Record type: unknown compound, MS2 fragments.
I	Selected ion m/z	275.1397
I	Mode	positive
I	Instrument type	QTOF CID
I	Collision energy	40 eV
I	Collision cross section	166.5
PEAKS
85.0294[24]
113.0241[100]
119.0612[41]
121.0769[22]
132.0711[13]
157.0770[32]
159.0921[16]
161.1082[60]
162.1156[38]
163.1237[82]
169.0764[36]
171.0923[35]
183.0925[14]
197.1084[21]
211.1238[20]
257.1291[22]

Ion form [M+H]+; neutral M computed as 275.1397 - 1.0073 = 274.1324.
A 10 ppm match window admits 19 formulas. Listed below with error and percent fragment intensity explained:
C15H18N2O3 +2.5 ppm, 98%
C9H19N6O2P +6.2 ppm, 79%
C8H15FN8O2 +8.1 ppm, 77%
Second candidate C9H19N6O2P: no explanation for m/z 211.1238. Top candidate C15H18N2O3: C14H15N2+.
Fragment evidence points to C15H18N2O3; deviation +2.5 ppm, 8 rings plus double bonds.
What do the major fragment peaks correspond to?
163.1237 C10H15N2+, loss of C5H4O3
162.1156 C10H14N2+, loss of C5H5O3
161.1082 C10H13N2+, loss of C5H6O3
119.0612 C7H7N2+, loss of C8H12O3
113.0241 C5H5O3+, loss of C10H14N2
Possible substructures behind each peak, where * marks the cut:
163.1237 *Nc1ccccc1N1CCCC1
162.1156 *Nc1ccccc1N1CCCC1
161.1082 *Nc1ccccc1N1CCCC1
113.0241 *C(=O)C1CC1C(=O)O
The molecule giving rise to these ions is C1C(C(=O)O)C1C(=O)Nc1ccccc1N1CCCC1 (C15H18N2O3).
